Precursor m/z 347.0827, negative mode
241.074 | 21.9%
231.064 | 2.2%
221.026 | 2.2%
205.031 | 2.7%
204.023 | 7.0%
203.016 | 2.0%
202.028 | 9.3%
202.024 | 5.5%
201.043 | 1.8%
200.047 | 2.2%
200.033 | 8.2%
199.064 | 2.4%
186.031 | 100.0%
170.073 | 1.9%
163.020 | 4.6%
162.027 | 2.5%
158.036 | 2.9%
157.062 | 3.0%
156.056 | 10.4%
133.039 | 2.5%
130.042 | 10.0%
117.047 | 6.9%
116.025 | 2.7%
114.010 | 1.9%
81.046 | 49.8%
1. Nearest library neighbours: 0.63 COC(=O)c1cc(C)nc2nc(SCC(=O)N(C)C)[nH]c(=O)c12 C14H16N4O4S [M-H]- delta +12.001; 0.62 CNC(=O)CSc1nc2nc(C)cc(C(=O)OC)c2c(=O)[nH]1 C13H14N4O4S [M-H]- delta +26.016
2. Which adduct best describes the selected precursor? [M-H]-
3. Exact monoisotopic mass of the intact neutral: 348.0892
4. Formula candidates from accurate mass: C8H22ClN6O3PS (-0.1 ppm), C10H19F3N4O2S2 (-0.5 ppm), C15H16N4O4S (+2.2 ppm), C11H24O8S2 (-3.7 ppm); 107 CHNOPSFCl formulas within 10 ppm
5. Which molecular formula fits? C15H16N4O4S
6. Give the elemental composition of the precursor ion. C15H15N4O4S-
7. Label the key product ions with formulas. 204.023 C9H6N3OS-, 202.024 C9H4N3O3-, 186.031 C9H4N3O2-, 130.042 C7H4N3-
8. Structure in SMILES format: O=C(OC)c1cc(C)nc2nc(SCC(=O)NCC=C)[nH]c(=O)c12
9. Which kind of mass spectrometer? Bruker timsTOF Pro 2
10. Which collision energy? 60 eV
11. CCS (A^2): 180.4
